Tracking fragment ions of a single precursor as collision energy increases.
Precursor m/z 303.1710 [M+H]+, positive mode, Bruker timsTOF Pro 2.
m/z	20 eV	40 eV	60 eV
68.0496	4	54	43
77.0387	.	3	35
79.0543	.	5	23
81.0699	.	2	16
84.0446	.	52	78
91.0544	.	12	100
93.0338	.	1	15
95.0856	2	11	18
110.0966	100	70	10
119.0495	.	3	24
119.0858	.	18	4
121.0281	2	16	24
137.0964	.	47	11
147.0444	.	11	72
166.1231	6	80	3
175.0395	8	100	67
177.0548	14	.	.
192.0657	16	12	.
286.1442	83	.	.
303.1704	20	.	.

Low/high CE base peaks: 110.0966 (C7H12N+) / 91.0544 (C7H7+).
Question: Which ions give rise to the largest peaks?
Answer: 286.1442 C17H20NO3+, 192.0657 C10H10NO3+, 177.0548 C10H9O3+, 175.0395 C10H7O3+, 166.1231 C10H16NO+, 147.0444 C9H7O2+, 137.0964 C9H13O+, 121.0281 C7H5O2+
Question: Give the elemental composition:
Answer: C17H22N2O3
Question: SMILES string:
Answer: CC1(C)C2CN(C(=O)CCOc3cccc(C(N)=O)c3)CC21
